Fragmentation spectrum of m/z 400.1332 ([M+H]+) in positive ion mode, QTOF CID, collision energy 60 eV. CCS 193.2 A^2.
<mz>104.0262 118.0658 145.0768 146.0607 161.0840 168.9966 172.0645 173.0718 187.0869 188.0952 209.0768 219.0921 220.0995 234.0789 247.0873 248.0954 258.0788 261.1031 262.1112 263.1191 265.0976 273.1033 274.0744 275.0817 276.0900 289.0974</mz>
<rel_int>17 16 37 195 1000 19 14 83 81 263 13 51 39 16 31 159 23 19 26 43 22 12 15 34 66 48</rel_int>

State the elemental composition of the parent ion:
C20H22N3O4S+
What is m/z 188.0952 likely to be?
C11H12N2O+
Give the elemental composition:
C20H21N3O4S
What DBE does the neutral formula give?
12
Functional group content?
amide, aniline nitrogen, sulfonamide, benzene ring, pyridine
Q: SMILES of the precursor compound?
CCc1cc(=O)c2cc(NS(=O)(=O)c3cccc(C(=O)N(C)C)c3)ccc2[nH]1
